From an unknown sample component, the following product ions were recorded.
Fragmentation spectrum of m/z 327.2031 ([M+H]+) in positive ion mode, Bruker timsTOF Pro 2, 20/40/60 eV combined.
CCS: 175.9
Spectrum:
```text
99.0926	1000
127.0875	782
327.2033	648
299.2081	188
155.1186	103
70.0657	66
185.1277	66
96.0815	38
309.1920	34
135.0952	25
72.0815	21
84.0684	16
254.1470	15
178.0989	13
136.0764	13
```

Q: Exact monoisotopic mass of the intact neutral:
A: 326.1954
Q: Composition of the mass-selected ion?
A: C15H27N4O4+
Q: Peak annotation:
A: 309.1920 C15H25N4O3+, 299.2081 C14H27N4O3+, 185.1277 C9H17N2O2+, 155.1186 C8H15N2O+, 127.0875 C6H11N2O+, 99.0926 C5H11N2+, 96.0815 C6H10N+, 70.0657 C4H8N+
Q: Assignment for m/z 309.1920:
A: C15H25N4O3+
Q: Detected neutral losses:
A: H2O (water) to 309.1920, CO (carbon monoxide) to 299.2081
Q: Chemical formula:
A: C15H26N4O4
Q: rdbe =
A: 5
Q: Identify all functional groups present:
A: amide, lactam, alcohol, tertiary amine, piperidine, piperazine
Q: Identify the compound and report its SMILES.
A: CNC(=O)CC1(O)CCCN(C(=O)CN2CCN(C)C(=O)C2)C1
